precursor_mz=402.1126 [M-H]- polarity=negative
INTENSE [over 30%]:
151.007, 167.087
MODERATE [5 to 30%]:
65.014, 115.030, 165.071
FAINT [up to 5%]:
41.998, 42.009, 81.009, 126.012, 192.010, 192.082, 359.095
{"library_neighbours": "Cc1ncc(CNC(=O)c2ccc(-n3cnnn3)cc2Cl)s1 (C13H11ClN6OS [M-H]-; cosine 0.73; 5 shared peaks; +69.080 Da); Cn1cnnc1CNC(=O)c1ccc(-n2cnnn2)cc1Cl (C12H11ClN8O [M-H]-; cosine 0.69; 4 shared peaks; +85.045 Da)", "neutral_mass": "403.1200", "candidate_formulas": "C18H23ClFNO6 (+0.2 ppm), C22H18ClN5O (-0.3 ppm), C10H20F2N7O6P (+4.5 ppm); 81 CHNOPSFCl formulas within 5 ppm", "formula": "C22H18ClN5O", "smiles": "c1(-n2nnnc2CNC(=O)C(c2ccccc2)c2ccccc2)ccc(Cl)cc1", "instrument": "Orbitrap ID-X, MSn scans merged into one pseudo-MS2", "collision_energy": "merged NCE 20/30/40/60"}
